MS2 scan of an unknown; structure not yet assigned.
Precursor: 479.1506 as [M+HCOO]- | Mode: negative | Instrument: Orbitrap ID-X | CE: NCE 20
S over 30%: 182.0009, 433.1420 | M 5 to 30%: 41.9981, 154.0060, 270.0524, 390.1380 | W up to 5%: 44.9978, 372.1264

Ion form [M+HCOO]-; neutral M computed as 479.1506 - 44.9982 = 434.1524.
111 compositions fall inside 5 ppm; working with C21H24ClFN4O3 (+0.7 ppm; RDBE 11).
With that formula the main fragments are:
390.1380 C20H22ClFN3O2-, loss of C2H3NO3
41.9981 CNO-, loss of C21H25ClFN3O4; cyanate
Best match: CC1CN(Cc2ccc(F)cc2)CCN1C(=O)COc1ccc(Cl)cc1NC(N)=O [C21H24ClFN4O3]
